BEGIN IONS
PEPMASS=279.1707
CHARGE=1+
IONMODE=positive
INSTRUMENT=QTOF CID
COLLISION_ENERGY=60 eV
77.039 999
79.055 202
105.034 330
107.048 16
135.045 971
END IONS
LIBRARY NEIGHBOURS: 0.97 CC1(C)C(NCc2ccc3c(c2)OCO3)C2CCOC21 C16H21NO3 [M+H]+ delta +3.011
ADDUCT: [M+H]+
FORMULA: C15H22N2O3
SMILES: COCCN1CCN(Cc2ccc3c(c2)OCO3)CC1
